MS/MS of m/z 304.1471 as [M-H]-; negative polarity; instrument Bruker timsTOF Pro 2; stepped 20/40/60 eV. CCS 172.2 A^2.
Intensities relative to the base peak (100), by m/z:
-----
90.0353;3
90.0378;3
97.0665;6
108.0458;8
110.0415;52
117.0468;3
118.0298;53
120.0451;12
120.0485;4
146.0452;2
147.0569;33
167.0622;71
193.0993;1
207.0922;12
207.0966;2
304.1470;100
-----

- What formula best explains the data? C16H20FN3O2
- Any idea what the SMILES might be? CCC(NCC(=O)Nc1ccccc1F)c1c(C)noc1C
- Give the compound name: 2-{[1-(3,5-dimethyl-1,2-oxazol-4-yl)propyl]amino}-N-(2-fluorophenyl)acetamide
